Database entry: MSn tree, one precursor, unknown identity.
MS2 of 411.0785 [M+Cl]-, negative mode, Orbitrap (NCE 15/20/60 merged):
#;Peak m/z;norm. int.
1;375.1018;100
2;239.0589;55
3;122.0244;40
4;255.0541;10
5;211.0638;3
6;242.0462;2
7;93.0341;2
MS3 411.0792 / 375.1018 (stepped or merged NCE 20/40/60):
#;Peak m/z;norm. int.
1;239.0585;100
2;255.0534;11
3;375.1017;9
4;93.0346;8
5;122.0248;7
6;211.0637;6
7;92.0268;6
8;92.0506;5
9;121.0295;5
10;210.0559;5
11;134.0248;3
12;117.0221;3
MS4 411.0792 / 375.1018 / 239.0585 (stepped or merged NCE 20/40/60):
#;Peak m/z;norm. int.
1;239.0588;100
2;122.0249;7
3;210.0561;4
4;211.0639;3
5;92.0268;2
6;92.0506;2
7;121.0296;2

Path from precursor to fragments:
C18H20ClN2O5S-, minus ClH gives C18H19N2O5S-, minus C4H10NO2S gives C14H9NO3-
Formula	C18H20N2O5S
Smiles	CCN(CC)S(=O)(=O)c1ccc(NC(=O)c2ccc3c(c2)OCO3)cc1
